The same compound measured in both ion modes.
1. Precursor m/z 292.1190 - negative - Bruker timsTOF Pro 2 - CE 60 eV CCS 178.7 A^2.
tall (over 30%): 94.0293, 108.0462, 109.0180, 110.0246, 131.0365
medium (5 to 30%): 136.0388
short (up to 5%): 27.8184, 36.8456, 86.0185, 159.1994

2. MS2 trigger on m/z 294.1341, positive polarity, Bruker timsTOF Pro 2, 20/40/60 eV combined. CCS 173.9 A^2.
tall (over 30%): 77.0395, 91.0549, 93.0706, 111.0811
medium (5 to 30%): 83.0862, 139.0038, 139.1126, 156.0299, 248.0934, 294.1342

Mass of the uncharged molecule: 293.1263 from 292.1190 as [M-H]-; 293.1268 from 294.1341 as [M+H]+.
formula: C15H19NO5
fragments: from the [M-H]- precursor, 136.0388 C7H6NO2-; 110.0246 C5H4NO2-; 109.0180 C5H3NO2-; 108.0462 C6H6NO-; 94.0293 C5H4NO-
smiles: CCOC1CC(NC(=O)c2ccc(C(=O)O)o2)C12CCC2
